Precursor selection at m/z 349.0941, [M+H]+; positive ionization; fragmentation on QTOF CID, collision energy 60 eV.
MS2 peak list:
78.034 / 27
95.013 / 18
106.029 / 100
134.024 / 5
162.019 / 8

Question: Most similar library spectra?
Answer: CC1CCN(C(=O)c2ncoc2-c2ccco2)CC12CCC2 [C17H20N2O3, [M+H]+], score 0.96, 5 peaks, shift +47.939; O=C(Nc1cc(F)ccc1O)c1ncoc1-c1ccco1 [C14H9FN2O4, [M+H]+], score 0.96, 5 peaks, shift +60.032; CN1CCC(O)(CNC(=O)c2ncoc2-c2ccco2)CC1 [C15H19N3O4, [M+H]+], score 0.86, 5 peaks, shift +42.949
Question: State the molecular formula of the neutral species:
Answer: C18H12N4O4
Question: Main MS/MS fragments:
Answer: 162.019 C8H4NO3+, 106.029 C6H4NO+, 78.034 C5H4N+
Question: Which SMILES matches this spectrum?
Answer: c1(Oc2ncccn2)ccc(NC(=O)c2ncoc2-c2ccco2)cc1
Question: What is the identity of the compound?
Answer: 5-(furan-2-yl)-N-[4-(pyrimidin-2-yloxy)phenyl]-1,3-oxazole-4-carboxamide
